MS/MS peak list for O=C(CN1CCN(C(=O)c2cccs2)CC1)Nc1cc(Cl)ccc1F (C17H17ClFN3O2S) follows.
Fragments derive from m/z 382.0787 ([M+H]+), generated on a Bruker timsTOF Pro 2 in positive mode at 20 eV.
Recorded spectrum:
# > 30 %
99.0920 [C5H11N2+] / 110.9902 [C5H3OS+] / 209.0749 / 382.0797 [C17H18ClFN3O2S+]
# 5–30 %
154.0325 [C7H8NOS+]
# ≤ 5 %
180.0480 [C9H10NOS+] / 237.9898 / 254.0864 [C12H14ClFN3+] / 270.0804 [C12H14ClFN3O+] / 339.0379 [C15H13ClFN2O2S+]
Ion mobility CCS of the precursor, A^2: 195.4
